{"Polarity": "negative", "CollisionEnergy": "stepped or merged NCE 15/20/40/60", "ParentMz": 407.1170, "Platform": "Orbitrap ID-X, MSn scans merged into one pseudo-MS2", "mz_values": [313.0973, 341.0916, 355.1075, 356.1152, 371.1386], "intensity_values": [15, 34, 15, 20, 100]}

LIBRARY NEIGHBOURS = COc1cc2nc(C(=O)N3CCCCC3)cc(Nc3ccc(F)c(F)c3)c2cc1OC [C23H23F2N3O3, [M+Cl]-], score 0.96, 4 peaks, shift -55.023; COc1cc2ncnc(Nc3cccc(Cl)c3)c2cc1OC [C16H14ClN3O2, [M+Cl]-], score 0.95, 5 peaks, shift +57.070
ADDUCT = [M+Cl]-
CANDIDATE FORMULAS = C15H22ClFN6O2 (-0.2 ppm), C16H25F4O3P (-0.4 ppm), C23H20N2O3 (+0.6 ppm), C21H22F2N2S (+1.1 ppm), C16H30Cl2O5 (+1.5 ppm); 48 CHNOPSFCl formulas within 5 ppm
FORMULA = C23H20N2O3
NEUTRAL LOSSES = ClH (hydrogen chloride) to 371.1386
CLASS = Benzenoids > Benzene and substituted derivatives > Diphenylethers
SMILES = COc1cc2nccc(Nc3cccc(Oc4ccccc4)c3)c2cc1OC
